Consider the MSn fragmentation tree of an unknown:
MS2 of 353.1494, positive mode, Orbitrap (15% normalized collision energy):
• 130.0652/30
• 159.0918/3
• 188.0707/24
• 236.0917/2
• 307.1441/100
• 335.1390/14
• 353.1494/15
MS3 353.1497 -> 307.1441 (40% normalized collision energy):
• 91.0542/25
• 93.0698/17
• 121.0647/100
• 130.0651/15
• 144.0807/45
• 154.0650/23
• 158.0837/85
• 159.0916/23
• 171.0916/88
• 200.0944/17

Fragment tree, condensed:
C20H21N2O4+ -(CH2O2)-> C19H19N2O2+
1. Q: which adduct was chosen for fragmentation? [M+H]+
2. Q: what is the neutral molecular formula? C20H20N2O4
3. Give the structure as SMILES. Cc1ccccc1OCC(=O)NC(Cc1c[nH]c2ccccc12)C(=O)O
